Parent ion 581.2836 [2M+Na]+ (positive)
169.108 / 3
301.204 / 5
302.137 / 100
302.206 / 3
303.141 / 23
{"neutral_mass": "279.1471", "formula": "C15H21NO4", "fragments": "302.137 C15H21NNaO4+, 169.108 C7H16NNaO2+", "name": "2,2-dimethoxy-1-(2-methyl-2-phenylmorpholin-4-yl)ethan-1-one", "smiles": "COC(OC)C(=O)N1CCOC(C)(c2ccccc2)C1", "instrument": "Bruker timsTOF Pro 2", "collision_energy": "40 eV", "ccs": "237.3"}
